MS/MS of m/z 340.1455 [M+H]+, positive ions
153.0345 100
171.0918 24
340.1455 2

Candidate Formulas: C12H26N3O4PS (+0.2 ppm), C19H18FN3O2 (-0.2 ppm), C11H20ClF2N7O (-1.1 ppm), C8H20F3N5O6 (+4.9 ppm); 27 CHNOPSFCl formulas within 5 ppm
Formula: C19H18FN3O2
Smiles: c1(CCNC(=O)c2ccc(OC)cc2F)ccn(-c2ccccc2)n1
Instrument: Orbitrap ID-X
Collision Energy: 30% (normalized)
